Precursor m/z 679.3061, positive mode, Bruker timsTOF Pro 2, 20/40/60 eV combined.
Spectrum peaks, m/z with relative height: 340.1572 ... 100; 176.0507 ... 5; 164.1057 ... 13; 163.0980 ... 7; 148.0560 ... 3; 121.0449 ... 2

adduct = [2M+H]+
formula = C18H18FN5O
groups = tertiary amine, benzene ring, aryl fluoride
smiles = Fc1ccc(-c2nc(CN3CCn4c(nnc4C4CC4)C3)co2)cc1
